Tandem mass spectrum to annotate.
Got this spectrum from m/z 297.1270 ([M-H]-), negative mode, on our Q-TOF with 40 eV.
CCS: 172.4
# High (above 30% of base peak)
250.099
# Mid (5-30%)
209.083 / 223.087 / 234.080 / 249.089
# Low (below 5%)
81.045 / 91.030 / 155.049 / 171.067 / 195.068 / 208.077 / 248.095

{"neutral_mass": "298.1342", "formula": "C15H15FN6", "smiles": "Cc1cc(Nc2cnn(CCF)c2)nc(-c2ccccn2)n1"}
